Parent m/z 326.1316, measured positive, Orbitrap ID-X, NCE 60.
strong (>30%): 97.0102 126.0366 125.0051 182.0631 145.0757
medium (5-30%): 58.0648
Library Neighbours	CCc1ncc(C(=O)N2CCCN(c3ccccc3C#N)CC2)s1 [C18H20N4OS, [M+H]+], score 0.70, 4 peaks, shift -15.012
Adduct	[M+H]+
Neutral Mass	325.1249
Formula	C18H19N3OS
Fragments	182.0631 C9H12NOS+, 145.0757 C9H9N2+, 126.0366 C6H8NS+, 125.0051 C6H5OS+, 97.0102 C5H5S+
Rdbe	11
Smiles	O=C(Cc1cccs1)NCCCn1ccnc1-c1ccccc1
